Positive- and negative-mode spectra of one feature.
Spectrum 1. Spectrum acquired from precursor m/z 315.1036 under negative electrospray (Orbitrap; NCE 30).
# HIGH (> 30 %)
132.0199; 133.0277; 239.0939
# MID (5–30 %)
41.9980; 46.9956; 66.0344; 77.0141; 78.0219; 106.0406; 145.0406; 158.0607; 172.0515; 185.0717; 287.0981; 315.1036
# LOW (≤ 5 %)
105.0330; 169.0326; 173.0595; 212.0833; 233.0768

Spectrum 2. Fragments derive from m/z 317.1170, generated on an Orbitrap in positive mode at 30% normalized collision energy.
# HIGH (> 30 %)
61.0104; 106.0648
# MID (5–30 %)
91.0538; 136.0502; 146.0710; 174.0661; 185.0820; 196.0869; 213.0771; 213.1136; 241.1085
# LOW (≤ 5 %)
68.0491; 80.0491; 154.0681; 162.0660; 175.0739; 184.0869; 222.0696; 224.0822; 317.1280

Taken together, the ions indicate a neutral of 316.1109 from 315.1036 as [M-H]-; 316.1097 from 317.1170 as [M+H]+.
1. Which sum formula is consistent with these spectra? C14H16N6OS
2. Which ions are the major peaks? from the [M+H]+ precursor, 106.0648 C7H8N+, 91.0538 C7H7+, 80.0491 C5H6N+, 68.0491 C4H6N+, 61.0104 C2H5S+
3. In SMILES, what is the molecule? CSCCC(C(=O)Nc1ccn2nnnc2c1)n1cccc1
